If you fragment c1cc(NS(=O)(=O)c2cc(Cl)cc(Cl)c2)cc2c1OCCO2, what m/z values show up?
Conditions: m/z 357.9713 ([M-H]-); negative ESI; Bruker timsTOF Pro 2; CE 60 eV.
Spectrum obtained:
above 30% of base peak: m/z 94.030 [C5H4NO-]; 144.962 [C6H3Cl2-]; 184.956
5-30%: m/z 93.022 [C5H3NO-]; 122.025 [C6H4NO2-]; 166.030; 195.975; 197.964; 202.005; 208.924 [C6H3Cl2O2S-]; 209.986; 210.972; 237.980
below 5%: m/z 121.016 [C6H3NO2-]; 160.956; 237.986
